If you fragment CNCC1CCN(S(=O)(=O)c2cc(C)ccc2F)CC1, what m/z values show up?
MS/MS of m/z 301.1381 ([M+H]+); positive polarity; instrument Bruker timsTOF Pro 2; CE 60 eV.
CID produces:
DOMINANT (above 30% of base peak):
83.0294 / 109.0452 [C7H6F+]
INTERMEDIATE (5-30%):
82.0652 [C5H8N+] / 84.0811 [C5H10N+] / 96.0810 [C6H10N+]
MINOR (below 5%):
68.0497 [C4H6N+] / 89.0387 [C7H5+] / 97.0454 [C6H6F+] / 97.0887 [C6H11N+] / 137.0511
Ion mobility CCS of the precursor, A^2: 165.8
